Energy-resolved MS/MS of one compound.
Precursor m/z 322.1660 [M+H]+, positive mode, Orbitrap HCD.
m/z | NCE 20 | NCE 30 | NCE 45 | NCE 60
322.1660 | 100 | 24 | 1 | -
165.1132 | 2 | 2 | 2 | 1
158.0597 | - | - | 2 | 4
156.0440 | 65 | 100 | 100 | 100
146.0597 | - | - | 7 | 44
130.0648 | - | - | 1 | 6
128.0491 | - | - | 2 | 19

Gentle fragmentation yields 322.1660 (C18H20N5O+) as the main ion, while stronger fragmentation makes 156.0440 (C10H6NO+) the main ion.
- Top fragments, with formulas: 156.0440 C10H6NO+; 128.0491 C9H6N+
- Composition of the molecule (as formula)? C18H19N5O
- What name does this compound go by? 6-[4-(5-METHYL-4H-1,2,4-TRIAZOL-3-YL)PIPERIDINE-1-CARBONYL]QUINOLINE
- Output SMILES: c1cc(C(=O)N2CCC(c3n[nH]c(C)n3)CC2)cc2cccnc12
